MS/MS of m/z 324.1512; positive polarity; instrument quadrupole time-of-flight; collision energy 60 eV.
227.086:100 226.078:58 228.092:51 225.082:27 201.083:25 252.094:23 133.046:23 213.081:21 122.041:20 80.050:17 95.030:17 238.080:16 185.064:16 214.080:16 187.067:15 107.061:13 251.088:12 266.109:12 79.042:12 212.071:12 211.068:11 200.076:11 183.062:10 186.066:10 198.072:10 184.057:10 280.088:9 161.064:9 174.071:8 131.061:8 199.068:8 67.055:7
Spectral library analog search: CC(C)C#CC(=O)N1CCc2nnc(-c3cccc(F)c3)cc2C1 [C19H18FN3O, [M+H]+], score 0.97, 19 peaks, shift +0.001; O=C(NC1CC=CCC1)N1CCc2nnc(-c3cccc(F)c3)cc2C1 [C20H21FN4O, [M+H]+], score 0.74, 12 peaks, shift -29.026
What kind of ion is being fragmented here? [M+H]+
Provide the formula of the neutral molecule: C19H18FN3O
Output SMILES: CC(C)C#CC(=O)N1CCc2nnc(-c3ccc(F)cc3)cc2C1
